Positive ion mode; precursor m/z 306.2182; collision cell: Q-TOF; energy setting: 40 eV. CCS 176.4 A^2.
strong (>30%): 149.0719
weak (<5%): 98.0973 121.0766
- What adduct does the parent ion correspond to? [M+H]+
- Uncharged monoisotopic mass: 305.2103
- Write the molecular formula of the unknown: C17H27N3O2
- Assigned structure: CCCOC1CCCN(C(=O)Nc2ccc(C)nc2C)CC1
- Any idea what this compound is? N-(2,6-dimethylpyridin-3-yl)-4-propoxyazepane-1-carboxamide
